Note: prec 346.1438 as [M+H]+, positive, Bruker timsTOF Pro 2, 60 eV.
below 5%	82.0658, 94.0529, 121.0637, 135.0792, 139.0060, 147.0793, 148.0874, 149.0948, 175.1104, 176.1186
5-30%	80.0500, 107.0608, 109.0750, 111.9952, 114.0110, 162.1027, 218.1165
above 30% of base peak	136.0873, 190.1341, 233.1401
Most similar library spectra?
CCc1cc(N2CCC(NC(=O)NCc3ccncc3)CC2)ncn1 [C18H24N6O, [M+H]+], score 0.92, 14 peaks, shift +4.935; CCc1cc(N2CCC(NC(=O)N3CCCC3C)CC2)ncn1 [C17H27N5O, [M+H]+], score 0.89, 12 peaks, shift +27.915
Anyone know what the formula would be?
C17H20ClN5O
Interpreted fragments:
233.1401 C12H17N4O+; 190.1341 C11H16N3+; 162.1027 C9H12N3+; 136.0873 C7H10N3+; 111.9952 C5H3ClN+
How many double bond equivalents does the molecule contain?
10
Predicted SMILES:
CCc1cc(N2CCC(NC(=O)c3ncccc3Cl)CC2)ncn1
